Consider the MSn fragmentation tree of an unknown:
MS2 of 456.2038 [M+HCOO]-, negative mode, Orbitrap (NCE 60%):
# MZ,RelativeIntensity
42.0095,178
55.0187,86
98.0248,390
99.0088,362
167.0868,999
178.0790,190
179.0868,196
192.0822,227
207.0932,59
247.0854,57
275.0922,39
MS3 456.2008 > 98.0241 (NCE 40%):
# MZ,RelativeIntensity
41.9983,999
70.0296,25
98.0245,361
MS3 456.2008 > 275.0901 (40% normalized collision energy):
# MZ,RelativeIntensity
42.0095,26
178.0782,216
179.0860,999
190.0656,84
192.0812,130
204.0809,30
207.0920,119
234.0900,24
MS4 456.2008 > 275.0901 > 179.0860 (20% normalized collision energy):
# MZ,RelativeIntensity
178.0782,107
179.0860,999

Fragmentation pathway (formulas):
C25H30NO7- -(C21H26O5)-> C4H4NO2-
FORMULA	C24H29NO5
CLASS	Benzenoids > Benzene and substituted derivatives > Biphenyls and derivatives
NAME	Sacubitril
SMILES	CCOC(=O)C(C)CC(Cc1ccc(-c2ccccc2)cc1)NC(=O)CCC(=O)O
